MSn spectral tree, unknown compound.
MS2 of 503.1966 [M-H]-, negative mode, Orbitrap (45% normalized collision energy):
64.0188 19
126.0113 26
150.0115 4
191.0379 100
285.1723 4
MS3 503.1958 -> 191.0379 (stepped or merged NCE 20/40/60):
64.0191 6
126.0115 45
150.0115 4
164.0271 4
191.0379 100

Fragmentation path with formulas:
C27H28ClN6O2- -(C17H20N4O2)-> C10H8ClN2-
{"formula": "C27H29ClN6O2", "smiles": "Cc1c(C(=O)Nc2ccc(N3CCC(N4CCOCC4)CC3)c(C#N)c2)cnn1-c1ccc(Cl)cc1"}
